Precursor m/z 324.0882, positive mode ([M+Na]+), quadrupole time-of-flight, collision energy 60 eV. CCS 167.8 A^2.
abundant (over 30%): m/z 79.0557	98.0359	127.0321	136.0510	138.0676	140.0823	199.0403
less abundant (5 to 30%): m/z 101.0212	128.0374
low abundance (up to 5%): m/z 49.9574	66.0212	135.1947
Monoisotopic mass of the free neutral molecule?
301.0984
Calculated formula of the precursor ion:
C13H19NNaO5S+
Give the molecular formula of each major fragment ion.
98.0359 C5H6O2+; 79.0557 C6H7+
Can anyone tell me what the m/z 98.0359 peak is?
C5H6O2+
Interpret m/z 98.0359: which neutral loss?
C8H13NNaO3S
Best-fit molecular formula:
C13H19NO5S
Calculate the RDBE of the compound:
5
Predicted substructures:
alcohol, methoxy, sulfonamide, benzene ring, pyrrolidine
Structure, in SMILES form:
COc1ccccc1S(=O)(=O)N1CC(OC)CC1CO
